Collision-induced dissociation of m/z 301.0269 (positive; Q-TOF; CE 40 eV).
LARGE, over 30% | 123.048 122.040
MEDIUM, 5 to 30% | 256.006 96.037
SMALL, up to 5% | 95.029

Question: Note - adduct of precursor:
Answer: [M+H]+
Question: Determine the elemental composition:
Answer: C9H8F4N2O3S
Question: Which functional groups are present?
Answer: amide; sulfone; aniline nitrogen; benzene ring; trifluoromethyl; aryl fluoride
Question: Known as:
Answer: 2-[(4-fluoro-2-trifluoromethanesulfonylphenyl)amino]acetamide
Question: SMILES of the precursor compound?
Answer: NC(=O)CNc1ccc(F)cc1S(=O)(=O)C(F)(F)F
